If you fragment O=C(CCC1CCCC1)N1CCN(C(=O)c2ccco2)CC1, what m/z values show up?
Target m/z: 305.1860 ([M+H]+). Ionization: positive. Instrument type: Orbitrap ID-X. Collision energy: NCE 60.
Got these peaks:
abundant, above 30% of base peak: [79.0537 [C6H7+] 95.0123 [C5H3O2+] 138.0547 [C7H8NO2+]]
less abundant, 5-30%: [55.0538 [C4H7+] 81.0694 [C6H9+] 107.0851 [C8H11+] 164.0705 [C9H10NO2+] 181.0973 [C9H13N2O2+]]
low abundance, below 5%: [69.0694 [C5H9+] 70.0646 [C4H8N+] 85.0755 [C4H9N2+] 91.0538 [C7H7+] 97.1007 [C7H13+]]
